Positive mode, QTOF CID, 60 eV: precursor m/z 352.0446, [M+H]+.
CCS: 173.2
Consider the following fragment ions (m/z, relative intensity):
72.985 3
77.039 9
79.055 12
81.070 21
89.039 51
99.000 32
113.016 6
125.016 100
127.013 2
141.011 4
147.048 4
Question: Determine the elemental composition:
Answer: C13H18ClNO4S2
Question: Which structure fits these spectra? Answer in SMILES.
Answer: c1(S(=O)(=O)NCC2CCCS(=O)(=O)C2)ccc(C)cc1Cl
Question: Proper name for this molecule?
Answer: 2-chloro-N-[(1,1-dioxo-1lambda6-thian-3-yl)methyl]-4-methylbenzene-1-sulfonamide
